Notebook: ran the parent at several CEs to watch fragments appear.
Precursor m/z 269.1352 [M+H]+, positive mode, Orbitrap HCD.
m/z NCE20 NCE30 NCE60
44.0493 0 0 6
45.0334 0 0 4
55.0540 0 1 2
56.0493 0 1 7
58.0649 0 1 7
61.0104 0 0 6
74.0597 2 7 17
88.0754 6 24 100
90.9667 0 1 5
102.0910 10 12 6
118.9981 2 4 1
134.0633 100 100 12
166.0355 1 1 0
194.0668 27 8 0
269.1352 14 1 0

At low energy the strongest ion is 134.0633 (C5H12NOS+), but at high energy 88.0754 (C4H10NO+) outgrows it.
{"fragments": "194.0668 C7H16NOS2+, 134.0633 C5H12NOS+, 102.0910 C5H12NO+, 88.0754 C4H10NO+, 74.0597 C3H8NO+", "formula": "C10H24N2O2S2", "smiles": "CN(CCO)CCSSCCN(C)CCO"}
